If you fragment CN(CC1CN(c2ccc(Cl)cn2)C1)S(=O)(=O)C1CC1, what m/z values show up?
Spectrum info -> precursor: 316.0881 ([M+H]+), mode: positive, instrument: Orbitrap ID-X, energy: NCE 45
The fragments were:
167.0371   100
141.0213   44
153.0213   33
168.0449   8
152.0262   6
316.0883   5
148.0427   3
70.0651   3
181.0529   2
